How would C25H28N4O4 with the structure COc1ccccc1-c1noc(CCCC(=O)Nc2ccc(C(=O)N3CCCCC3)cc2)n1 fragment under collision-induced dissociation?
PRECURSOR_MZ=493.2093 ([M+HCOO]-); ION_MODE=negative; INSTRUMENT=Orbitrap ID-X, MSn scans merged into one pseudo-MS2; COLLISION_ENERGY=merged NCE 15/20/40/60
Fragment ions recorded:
[203.1186,100.0]|[92.0505,22.9]|[447.2036,13.4]|[41.9984,4.2]|[91.0428,3.3]|[90.0349,2.1]
